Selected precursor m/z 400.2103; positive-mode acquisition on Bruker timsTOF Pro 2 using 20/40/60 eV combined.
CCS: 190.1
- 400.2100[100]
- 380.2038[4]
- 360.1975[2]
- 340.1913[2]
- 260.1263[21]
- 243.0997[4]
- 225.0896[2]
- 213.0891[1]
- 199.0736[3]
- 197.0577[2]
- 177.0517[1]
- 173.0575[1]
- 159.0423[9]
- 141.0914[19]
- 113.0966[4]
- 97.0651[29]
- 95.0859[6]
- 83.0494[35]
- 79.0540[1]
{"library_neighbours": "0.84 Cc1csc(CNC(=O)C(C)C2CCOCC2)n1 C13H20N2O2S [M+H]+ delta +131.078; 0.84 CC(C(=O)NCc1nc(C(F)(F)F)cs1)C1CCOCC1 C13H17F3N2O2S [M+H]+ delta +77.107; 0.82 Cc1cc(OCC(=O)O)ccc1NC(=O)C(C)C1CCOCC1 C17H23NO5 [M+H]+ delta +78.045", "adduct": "[M+H]+", "candidate_formulas": "C21H28F3NO3 (+2.2 ppm), C19H30F5NS (+2.8 ppm), C13H27F2N7O5 (-2.9 ppm), C17H24F3N7O (+9.0 ppm); 66 CHNOPSFCl formulas within 10 ppm", "formula": "C21H28F3NO3", "fragments": "260.1263 C13H17F3NO+, 159.0423 C8H6F3+, 141.0914 C8H13O2+, 97.0651 C6H9O+, 83.0494 C5H7O+", "smiles": "CC(C(=O)NCC1(c2cccc(C(F)(F)F)c2)CCOCC1)C1CCOCC1", "name": "2-(oxan-4-yl)-N-({4-[3-(trifluoromethyl)phenyl]oxan-4-yl}methyl)propanamide"}
